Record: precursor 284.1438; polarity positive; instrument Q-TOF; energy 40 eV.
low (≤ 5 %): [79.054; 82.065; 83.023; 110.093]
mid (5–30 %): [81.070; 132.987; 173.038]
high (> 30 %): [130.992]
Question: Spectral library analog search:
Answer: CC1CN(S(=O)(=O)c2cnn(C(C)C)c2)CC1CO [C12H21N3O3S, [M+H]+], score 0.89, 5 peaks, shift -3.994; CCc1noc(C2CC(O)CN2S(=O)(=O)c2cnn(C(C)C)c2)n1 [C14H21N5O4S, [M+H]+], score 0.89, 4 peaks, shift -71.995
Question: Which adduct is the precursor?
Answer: [M+H-CH3OH]+
Question: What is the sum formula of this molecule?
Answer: C14H25N3O3S
Question: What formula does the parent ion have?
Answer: C13H22N3O2S+
Question: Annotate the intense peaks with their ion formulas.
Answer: 173.038 C6H9N2O2S+, 130.992 C3H3N2O2S+, 81.070 C6H9+
Question: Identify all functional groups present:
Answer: methoxy, sulfonamide, pyrazole
Question: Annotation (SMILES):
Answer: COC1CCC(N(C)S(=O)(=O)c2cnn(C(C)C)c2)CC1
Question: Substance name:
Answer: N-(4-methoxycyclohexyl)-N-methyl-1-(propan-2-yl)-1H-pyrazole-4-sulfonamide
